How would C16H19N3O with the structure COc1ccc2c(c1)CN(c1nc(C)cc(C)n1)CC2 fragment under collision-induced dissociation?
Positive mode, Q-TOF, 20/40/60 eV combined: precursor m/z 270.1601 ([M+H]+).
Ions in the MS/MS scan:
67.0294 = 49, 91.0545 = 67, 94.0653 = 43
103.0545 = 25, 105.0700 = 37, 107.0608 = 226
109.0761 = 27, 115.0547 = 35, 123.0793 = 27
124.0872 = 26, 132.0569 = 25, 135.0808 = 115
136.0873 = 743, 147.0808 = 48, 148.0849 = 40
270.1607 = 999
